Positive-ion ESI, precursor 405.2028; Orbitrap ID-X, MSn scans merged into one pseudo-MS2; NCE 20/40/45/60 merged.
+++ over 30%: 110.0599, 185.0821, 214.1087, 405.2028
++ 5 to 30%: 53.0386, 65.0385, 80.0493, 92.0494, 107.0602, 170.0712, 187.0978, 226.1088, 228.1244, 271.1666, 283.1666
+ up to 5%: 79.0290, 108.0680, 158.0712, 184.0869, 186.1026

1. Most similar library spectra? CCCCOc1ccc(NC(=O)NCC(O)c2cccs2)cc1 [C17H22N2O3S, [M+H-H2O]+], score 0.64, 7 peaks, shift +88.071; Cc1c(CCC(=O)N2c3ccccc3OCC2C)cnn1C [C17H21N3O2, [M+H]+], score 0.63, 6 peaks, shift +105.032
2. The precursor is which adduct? [M+H]+
3. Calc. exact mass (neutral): 404.1961
4. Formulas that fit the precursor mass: C22H24N6O2 (-1.4 ppm), C12H30FN6O6P (+1.7 ppm), C19H33FN2O2S2 (-3.0 ppm), C15H30F2N2O8 (-3.7 ppm); 61 CHNOPSFCl formulas within 5 ppm
5. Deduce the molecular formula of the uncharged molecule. C22H24N6O2
6. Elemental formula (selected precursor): C22H25N6O2+
7. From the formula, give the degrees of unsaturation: 14
8. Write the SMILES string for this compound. Cc1ccnc(Nc2ccc(N3CCN(C(=O)COc4ccccc4)CC3)nn2)c1
